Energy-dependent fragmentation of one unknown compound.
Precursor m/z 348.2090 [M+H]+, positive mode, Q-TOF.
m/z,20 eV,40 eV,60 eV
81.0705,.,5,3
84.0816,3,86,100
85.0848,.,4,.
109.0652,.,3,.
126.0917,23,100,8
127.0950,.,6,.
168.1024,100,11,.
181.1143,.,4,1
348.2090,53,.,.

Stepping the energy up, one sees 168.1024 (C9H14NO2+) lose its lead to 84.0816 (C5H10N+).
Label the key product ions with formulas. 168.1024 C9H14NO2+; 126.0917 C7H12NO+; 84.0816 C5H10N+
Which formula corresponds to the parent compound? C19H26FN3O2
Proposed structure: CC(=O)N1CCCCC1CC(=O)Nc1c(F)cccc1N1CCCC1
